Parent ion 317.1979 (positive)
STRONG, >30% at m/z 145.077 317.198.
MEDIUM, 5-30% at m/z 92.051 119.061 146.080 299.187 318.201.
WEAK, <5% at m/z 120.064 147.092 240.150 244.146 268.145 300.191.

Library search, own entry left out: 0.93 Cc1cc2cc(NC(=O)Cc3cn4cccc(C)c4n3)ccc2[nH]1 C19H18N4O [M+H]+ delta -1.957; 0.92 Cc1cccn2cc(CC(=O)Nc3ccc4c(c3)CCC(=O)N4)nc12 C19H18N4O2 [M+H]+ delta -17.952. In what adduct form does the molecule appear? [M+H]+. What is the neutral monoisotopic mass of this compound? 316.1899. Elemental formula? C17H24N4O2. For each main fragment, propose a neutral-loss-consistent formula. 299.187 C17H23N4O+; 145.077 C9H9N2+; 119.061 C7H7N2+. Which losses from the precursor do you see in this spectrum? H2O (water) to 299.187. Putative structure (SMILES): CNC(=O)CC1(O)CCCN(Cc2cn3cccc(C)c3n2)C1. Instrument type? Bruker timsTOF Pro 2. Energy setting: stepped 20/40/60 eV. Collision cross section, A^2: 172.7.
